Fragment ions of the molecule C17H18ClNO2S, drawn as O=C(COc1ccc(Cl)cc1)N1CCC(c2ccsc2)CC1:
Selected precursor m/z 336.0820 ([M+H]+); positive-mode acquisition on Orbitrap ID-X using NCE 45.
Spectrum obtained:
high (above 30% of base peak):
124.0338
mid (5-30%):
168.0840, 141.0099, 152.0526, 56.0492, 194.0631, 57.0571, 150.0495
